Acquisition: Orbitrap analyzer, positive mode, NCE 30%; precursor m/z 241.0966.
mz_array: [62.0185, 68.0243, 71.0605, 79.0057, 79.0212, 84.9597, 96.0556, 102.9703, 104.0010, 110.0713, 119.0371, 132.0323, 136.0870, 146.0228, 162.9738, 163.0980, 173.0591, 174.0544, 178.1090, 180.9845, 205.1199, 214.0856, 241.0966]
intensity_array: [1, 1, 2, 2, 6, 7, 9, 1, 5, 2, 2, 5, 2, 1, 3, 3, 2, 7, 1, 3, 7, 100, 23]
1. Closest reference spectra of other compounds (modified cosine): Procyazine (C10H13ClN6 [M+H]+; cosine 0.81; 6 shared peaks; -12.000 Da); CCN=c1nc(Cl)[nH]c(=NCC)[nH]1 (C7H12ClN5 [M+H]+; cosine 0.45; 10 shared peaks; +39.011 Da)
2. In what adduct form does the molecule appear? [M+H]+
3. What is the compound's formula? C9H13ClN6
4. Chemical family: Aminotriazines
5. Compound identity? Cyanazine
6. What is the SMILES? N(CC)c1nc(Cl)nc(NC(C)(C)C#N)n1
